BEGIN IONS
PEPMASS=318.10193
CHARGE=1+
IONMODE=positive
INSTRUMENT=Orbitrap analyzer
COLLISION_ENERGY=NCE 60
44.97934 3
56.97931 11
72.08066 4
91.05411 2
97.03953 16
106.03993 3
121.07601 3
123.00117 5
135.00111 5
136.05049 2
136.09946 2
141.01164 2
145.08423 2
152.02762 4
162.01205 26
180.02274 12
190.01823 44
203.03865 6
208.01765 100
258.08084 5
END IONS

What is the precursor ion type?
[M+H]+
Neutral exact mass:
317.0946
Formulas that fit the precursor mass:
C14H15N5O2S (0.0 ppm), C14H21ClNO3P (-0.3 ppm), C7H18ClFN7O2P (+4.5 ppm); 28 CHNOPSFCl formulas within 5 ppm
Formula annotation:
C14H15N5O2S
Groups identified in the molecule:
amide, lactam, piperazine, thiazole, pyrimidine
Can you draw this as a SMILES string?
CC1CN(C(=O)c2csc(-c3ncccn3)n2)CC(=O)N1C
